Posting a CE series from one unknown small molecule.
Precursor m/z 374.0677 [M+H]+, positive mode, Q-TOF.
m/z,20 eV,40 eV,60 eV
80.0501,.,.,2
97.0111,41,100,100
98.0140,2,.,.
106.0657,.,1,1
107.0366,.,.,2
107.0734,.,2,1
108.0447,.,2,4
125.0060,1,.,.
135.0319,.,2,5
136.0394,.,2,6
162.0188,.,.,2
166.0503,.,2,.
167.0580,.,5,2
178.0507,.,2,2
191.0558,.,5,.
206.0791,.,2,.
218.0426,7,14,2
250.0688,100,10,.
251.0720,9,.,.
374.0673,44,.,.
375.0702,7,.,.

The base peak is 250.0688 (C10H11F3NO3+) when the collision energy is low and 97.0111 (C5H5S+) when it is high.
Fragments	250.0688 C10H11F3NO3+, 218.0426 C9H7F3NO2+, 97.0111 C5H5S+
Formula	C16H14F3NO4S
Smiles	COC(=O)c1ccc(NC(=O)Cc2ccsc2)c(OCC(F)(F)F)c1
